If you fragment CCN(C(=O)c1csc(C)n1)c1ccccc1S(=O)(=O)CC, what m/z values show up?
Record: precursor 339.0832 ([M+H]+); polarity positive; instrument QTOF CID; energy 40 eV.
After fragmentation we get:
peak_mz,Rel. Int. (%)
84.974,2
98.006,9
126.001,100
127.998,5
CCS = 168.7
